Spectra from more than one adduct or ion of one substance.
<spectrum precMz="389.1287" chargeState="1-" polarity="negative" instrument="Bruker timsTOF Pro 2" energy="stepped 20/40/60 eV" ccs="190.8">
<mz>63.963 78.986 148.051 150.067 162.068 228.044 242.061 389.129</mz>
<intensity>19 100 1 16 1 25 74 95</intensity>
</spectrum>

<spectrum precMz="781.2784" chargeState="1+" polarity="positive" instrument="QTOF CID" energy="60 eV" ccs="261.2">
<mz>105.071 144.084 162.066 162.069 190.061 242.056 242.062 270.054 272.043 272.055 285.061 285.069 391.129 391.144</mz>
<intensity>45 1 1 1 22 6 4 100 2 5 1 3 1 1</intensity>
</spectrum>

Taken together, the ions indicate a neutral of 390.1360 from 389.1287 as [M-H]-; 390.1356 from 781.2784 as [2M+H]+.
Formula	C18H22N4O4S
Fragments	from the [2M+H]+ precursor, 270.054 C10H12N3O4S+, 190.061 C9H8N3O2+, 105.071 C8H9+
Smiles	Cc1ccccc1CNC(=O)Cn1cnc2c(c1=O)CCN(S(C)(=O)=O)C2
